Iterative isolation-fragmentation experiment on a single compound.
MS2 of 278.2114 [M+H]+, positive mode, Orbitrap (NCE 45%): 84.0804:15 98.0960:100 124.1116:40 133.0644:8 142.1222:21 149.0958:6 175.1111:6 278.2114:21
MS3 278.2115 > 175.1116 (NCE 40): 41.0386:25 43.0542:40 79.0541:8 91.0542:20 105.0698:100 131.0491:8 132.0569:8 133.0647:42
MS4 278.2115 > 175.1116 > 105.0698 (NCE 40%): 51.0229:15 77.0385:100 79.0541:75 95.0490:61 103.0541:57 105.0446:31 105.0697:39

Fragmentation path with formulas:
C17H28NO2+ -(C5H13NO)-> C12H15O+ -(C4H6O)-> C8H9+
{"formula": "C17H27NO2", "smiles": "CCCc1ccc(OCC(O)CN2CCCCC2)cc1"}
